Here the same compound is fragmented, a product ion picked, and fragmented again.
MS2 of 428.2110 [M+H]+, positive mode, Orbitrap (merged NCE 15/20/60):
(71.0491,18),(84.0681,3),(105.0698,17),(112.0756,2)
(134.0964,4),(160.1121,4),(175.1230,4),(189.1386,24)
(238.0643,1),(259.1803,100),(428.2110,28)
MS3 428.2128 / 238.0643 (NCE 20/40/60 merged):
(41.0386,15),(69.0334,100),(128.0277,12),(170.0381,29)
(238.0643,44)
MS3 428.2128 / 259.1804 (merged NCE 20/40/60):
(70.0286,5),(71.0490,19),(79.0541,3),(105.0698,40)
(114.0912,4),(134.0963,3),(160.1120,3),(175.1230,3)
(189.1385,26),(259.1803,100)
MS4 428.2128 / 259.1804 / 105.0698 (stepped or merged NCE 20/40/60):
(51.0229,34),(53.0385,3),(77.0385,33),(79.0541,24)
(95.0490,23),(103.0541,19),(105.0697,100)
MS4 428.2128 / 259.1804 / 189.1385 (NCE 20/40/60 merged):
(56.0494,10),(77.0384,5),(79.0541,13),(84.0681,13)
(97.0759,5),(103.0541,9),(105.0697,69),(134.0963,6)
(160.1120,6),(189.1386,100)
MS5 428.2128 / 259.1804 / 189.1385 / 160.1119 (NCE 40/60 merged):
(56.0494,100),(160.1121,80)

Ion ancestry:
C22H30N5O2S+, minus C12H18N2 gives C10H12N3O2S+
C22H30N5O2S+, minus C6H7N3OS gives C16H23N2O+, minus C8H14N2O gives C8H9+
C22H30N5O2S+, minus C6H7N3OS gives C16H23N2O+, minus C4H6O gives C12H17N2+, minus CH3N gives C11H14N+
FORMULA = C22H29N5O2S
SMILES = CC(=O)Nc1ccc(SCCCC(=O)N2CCN(CCc3ccccc3)CC2)nn1
